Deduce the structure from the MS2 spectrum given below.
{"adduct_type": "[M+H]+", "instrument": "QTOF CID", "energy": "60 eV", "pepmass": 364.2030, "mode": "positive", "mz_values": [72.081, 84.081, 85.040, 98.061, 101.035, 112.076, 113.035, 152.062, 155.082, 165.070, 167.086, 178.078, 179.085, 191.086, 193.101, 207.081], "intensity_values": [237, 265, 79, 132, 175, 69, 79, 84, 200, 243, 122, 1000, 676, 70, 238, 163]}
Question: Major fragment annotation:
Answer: 193.101 C15H13+, 179.085 C14H11+, 178.078 C14H10+, 165.070 C13H9+, 84.081 C5H10N+
Question: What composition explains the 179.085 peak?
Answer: C14H11+
Question: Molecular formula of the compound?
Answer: C22H25N3O2
Question: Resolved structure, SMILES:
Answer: O=C(CNC(=O)N1CC=C(c2cccc3ccccc23)CC1)N1CCCC1
